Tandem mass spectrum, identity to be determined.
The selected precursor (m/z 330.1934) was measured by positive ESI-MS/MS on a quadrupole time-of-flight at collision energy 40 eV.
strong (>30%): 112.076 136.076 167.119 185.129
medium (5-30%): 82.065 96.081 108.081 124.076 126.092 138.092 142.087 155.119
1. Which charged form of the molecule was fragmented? [M+H]+
2. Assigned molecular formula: C17H23N5O2
3. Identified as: 2-{3-hydroxy-1-[(4-phenyl-4H-1,2,4-triazol-3-yl)methyl]piperidin-3-yl}-N-methylacetamide
4. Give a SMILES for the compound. c1ccccc1-n1cnnc1CN1CCCC(O)(CC(=O)NC)C1
